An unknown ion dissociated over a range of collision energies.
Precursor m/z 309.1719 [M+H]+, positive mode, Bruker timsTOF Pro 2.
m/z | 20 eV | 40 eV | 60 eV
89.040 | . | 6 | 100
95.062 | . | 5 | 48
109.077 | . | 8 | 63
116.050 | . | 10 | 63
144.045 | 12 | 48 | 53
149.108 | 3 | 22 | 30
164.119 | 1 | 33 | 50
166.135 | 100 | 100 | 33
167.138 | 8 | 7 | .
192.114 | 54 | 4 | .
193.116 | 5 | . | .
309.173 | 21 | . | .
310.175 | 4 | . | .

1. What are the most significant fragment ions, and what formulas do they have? 192.114 C10H14N3O+, 166.135 C9H16N3+, 164.119 C9H14N3+, 149.108 C9H13N2+, 144.045 C9H6NO+, 116.050 C8H6N+, 109.077 C6H9N2+, 95.062 C5H7N2+
2. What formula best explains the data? C18H20N4O
3. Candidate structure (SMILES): Cc1cc(C2CCN(C(=O)c3cc4ccccc4[nH]3)CC2)[nH]n1
